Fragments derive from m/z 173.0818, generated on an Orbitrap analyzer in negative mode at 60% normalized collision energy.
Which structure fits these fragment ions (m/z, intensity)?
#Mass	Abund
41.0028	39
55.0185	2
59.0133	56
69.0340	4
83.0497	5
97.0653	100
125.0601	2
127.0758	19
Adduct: [M-H]-
Neutral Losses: CH2O2 (formic acid (or H2O + CO)) to 127.0758
Formula: C8H14O4
Smiles: CC(O)(C(=O)O)C1CCOCC1
